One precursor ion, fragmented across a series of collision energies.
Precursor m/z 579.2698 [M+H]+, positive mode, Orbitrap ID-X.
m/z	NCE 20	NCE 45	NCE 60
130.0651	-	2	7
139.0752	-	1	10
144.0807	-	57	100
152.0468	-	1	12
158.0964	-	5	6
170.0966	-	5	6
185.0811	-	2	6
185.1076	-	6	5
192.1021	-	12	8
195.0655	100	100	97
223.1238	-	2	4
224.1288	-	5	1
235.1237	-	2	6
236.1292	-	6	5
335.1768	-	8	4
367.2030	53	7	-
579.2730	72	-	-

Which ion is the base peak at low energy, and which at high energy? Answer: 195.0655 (C10H11O4+) and 144.0807 (C10H10N+), respectively.
fragments	367.2030 C22H27N2O3+; 195.0655 C10H11O4+; 192.1021 C11H14NO2+; 152.0468 C8H8O3+; 144.0807 C10H10N+
formula	C32H38N2O8
class	Alkaloids and derivatives > Yohimbine alkaloids
smiles	COC(=O)C1C2CC3c4[nH]c5ccccc5c4CCN3CC2CC(OC(=O)c2cc(OC)c(OC)c(OC)c2)C1OC
name	Deserpidine
